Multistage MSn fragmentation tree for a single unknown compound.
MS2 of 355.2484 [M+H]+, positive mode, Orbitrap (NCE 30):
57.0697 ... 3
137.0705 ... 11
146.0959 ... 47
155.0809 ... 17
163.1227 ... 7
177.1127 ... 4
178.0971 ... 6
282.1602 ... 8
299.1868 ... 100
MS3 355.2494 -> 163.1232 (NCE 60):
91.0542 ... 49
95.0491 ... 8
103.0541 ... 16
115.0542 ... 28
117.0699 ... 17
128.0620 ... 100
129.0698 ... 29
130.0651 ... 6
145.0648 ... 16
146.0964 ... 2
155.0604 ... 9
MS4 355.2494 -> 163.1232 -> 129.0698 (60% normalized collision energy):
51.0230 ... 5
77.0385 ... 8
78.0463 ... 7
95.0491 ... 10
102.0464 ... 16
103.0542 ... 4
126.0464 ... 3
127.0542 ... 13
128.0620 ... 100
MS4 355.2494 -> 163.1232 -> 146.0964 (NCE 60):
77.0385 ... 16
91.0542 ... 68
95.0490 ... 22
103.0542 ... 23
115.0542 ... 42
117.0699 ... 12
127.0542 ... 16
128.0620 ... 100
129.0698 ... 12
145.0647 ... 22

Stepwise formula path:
C21H31N4O+ -(C11H16N2O)-> C10H15N2+ -(H6N2)-> C10H9+
C21H31N4O+ -(C11H16N2O)-> C10H15N2+ -(H3N)-> C10H12N+
Assigned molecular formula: C21H30N4O. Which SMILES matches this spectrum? CC(C)c1cc(C(=O)N2CC(N)C(c3ccccc3)C2)nn1C(C)(C)C.
